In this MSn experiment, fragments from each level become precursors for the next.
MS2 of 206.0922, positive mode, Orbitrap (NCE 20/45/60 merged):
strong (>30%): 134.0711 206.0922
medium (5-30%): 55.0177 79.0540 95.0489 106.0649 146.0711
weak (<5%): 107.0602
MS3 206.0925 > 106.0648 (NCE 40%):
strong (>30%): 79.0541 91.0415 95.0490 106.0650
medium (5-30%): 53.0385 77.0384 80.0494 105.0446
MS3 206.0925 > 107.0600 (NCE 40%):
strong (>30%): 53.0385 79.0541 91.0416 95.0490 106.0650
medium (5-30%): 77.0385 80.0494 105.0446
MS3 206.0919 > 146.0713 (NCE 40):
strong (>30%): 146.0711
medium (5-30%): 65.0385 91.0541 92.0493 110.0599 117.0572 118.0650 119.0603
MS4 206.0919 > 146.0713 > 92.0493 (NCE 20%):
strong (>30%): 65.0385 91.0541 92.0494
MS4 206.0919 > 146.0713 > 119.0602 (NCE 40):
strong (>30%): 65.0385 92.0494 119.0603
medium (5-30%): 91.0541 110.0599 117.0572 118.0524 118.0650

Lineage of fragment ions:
C10H12N3O2+ -(C2H4O2)-> C8H8N3+ -(C2H2N2)-> C6H6N+
C10H12N3O2+ -(C2H4O2)-> C8H8N3+ -(CHN)-> C7H7N2+
Note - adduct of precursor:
[M+H]+
What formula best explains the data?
C10H11N3O2
Canonical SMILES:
Cc1cnc2nn(CCC(=O)O)cc2c1
